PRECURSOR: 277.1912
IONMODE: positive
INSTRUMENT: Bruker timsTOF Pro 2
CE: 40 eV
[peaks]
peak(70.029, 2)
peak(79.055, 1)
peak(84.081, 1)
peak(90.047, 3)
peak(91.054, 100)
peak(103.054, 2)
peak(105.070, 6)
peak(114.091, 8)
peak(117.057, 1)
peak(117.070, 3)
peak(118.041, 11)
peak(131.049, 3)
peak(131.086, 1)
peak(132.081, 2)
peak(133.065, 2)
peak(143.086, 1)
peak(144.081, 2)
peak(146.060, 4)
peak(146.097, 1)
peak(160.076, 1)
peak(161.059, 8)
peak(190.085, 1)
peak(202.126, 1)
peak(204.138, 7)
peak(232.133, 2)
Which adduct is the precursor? [M+H]+
Determine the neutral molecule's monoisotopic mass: 276.1838
Proposed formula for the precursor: C16H25N2O2+
Formula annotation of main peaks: 204.138 C13H18NO+, 161.059 C10H9O2+, 118.041 C8H6O+, 114.091 C6H12NO+, 91.054 C7H7+
Formula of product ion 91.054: C7H7+
Which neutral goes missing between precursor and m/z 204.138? C3H7NO
Structurally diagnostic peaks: 91.054 = benzyl/tropylium
Formula: C16H24N2O2
Unsaturation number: 6
Predicted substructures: amide; tertiary amine; benzene ring
What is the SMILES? C1CN(C(=O)c2ccc(CN(C)C)cc2)CC(C)CO1
